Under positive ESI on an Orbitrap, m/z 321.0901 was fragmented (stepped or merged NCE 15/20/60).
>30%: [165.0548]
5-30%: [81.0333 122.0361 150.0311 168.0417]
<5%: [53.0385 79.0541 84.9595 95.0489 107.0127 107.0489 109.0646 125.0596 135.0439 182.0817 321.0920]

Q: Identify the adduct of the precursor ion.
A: [M+H]+
Q: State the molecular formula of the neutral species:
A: C15H16N2O4S
Q: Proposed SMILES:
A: COc1cccc(OC)c1C(=O)NC(=S)NCc1ccco1
